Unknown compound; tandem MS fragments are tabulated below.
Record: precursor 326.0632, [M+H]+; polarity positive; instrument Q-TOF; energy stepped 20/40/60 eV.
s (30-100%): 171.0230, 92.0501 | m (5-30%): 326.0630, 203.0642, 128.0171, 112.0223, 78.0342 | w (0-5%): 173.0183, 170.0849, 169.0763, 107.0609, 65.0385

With [M+H]+ as the ion type, we get M = 326.0632 - 1.0073 = 325.0559.
81 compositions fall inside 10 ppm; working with C13H15N3O3S2 (+1.4 ppm; RDBE 8).
Major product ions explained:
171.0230 C6H7N2O2S+, loss of C7H9NOS
112.0223 C5H6NS+, loss of C8H10N2O3S
107.0609 C6H7N2+, loss of C7H9NO3S2
92.0501 C6H6N+, loss of C7H10N2O3S2
78.0342 C5H4N+, loss of C8H12N2O3S2
These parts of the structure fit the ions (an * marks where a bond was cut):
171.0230 *S(=O)(=O)NCc1ccccn1
112.0223 *NCc1ccc(*)s1
107.0609 *NCc1ccccn1
92.0501 *Cc1ccccn1
This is N-[(5-{[(pyridin-2-yl)methyl]sulfamoyl}thiophen-2-yl)methyl]acetamide (C13H15N3O3S2): CC(=O)NCc1ccc(S(=O)(=O)NCc2ccccn2)s1
